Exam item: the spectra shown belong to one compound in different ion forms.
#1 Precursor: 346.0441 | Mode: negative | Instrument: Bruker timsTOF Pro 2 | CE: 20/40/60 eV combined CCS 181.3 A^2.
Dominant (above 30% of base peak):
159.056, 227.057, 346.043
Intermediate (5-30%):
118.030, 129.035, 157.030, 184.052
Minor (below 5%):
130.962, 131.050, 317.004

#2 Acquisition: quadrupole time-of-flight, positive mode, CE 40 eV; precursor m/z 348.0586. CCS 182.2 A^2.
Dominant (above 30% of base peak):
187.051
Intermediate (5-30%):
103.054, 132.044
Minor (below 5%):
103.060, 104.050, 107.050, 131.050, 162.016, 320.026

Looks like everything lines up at 347.0514 from 346.0441 as [M-H]-; 347.0513 from 348.0586 as [M+H]+ neutral.
Determine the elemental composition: C14H13N5O2S2. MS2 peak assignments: from the [M+H]+ precursor, 187.051 C10H7N2O2+, 162.016 C4H8N3S2+. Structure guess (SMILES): CCSc1nnc(NC(=O)c2cc(-c3ccccc3O)n[nH]2)s1. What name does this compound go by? N-[5-(ethylsulfanyl)-1,3,4-thiadiazol-2-yl]-3-(2-hydroxyphenyl)-1H-pyrazole-5-carboxamide.
